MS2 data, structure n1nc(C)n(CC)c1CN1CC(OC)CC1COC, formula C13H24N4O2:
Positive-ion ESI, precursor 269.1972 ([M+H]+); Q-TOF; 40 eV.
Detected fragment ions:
TALL (30-100%): 158.1187 [C8H16NO2+]. MEDIUM (5-30%): 86.0609 [C4H8NO+]	94.0659 [C6H8N+]	96.0815 [C6H10N+]	97.0655 [C6H9O+]	126.0924 [C7H12NO+]	128.1081 [C7H14NO+]. SHORT (0-5%): 71.0499 [C4H7O+]	85.0655 [C5H9O+].
CCS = 160.3
